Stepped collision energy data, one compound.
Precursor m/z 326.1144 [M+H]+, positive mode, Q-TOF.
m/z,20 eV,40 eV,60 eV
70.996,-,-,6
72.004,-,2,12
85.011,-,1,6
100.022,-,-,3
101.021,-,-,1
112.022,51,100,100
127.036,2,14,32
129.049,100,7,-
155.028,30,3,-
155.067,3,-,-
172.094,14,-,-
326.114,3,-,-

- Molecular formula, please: C15H17F2N3OS
- Which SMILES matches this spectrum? Cc1csc(CNC(=O)NC(C)Cc2c(F)cccc2F)n1
